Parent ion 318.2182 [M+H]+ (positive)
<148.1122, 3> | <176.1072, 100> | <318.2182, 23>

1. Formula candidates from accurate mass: C15H28FN3O3 (-1.7 ppm), C18H27N3O2 (+1.9 ppm), C8H25F2N9O2 (+3.1 ppm), C13H28ClN7 (+4.6 ppm); 7 CHNOPSFCl formulas within 5 ppm
2. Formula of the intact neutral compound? C18H27N3O2
3. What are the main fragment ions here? 176.1072 C11H14NO+, 148.1122 C10H14N+
4. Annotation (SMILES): CCc1nc(C(C)C)ccc1C(=O)N1CCCN(C(C)=O)CC1
5. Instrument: Orbitrap ID-X
6. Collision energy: NCE 30%
